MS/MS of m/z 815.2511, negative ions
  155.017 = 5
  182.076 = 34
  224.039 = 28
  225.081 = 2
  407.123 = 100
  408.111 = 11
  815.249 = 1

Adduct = [2M-H]-
Neutral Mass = 408.1290
Formula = C18H24N4O3S2
Fragments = 224.039 C10H10NO3S-, 182.076 C8H12N3S-, 155.017 C7H7O2S-
Rdbe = 9
Smiles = c1ccccc1CS(=O)(=O)CCNC(=O)Nc1nnc(C2CCCCC2)s1
Instrument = Bruker timsTOF Pro 2
Collision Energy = 20/40/60 eV combined
Ccs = 283.0
